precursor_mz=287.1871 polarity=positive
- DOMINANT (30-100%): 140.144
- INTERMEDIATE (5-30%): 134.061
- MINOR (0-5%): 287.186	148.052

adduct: [M+H]+
candidate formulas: C16H22N4O (+1.6 ppm), C14H27N2O2P (-4.2 ppm), C11H22F4N4 (+6.2 ppm); 10 CHNOPSFCl formulas within 10 ppm
formula: C16H22N4O
rdbe: 8
smiles: CCC1CCCN(C(C)c2nc(-c3ccncc3)no2)C1
instrument: Bruker timsTOF Pro 2
collision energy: 20 eV
ccs: 173.3
